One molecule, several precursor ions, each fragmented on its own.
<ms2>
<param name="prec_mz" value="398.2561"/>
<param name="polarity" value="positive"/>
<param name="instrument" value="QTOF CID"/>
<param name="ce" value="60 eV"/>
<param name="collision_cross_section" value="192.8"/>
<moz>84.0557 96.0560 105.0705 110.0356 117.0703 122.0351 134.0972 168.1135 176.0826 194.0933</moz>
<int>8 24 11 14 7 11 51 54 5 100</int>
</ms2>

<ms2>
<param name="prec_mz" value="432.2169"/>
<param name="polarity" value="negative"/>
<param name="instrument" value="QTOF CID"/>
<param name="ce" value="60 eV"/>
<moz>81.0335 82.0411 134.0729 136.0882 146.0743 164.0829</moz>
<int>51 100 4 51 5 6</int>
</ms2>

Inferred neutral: 397.2488 from 398.2561 as [M+H]+; 397.2475 from 432.2169 as [M+Cl]-
{"formula": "C22H31N5O2", "fragments": "from the [M+Cl]- precursor, 164.0829 C8H10N3O-; 136.0882 C7H10N3-; 134.0729 C7H8N3-; 82.0411 C3H4N3-; 81.0335 C5H5O-", "smiles": "CC(C)(CNC(=O)Nc1ccnn1CC1CCOC1)N1CCc2ccccc2C1"}
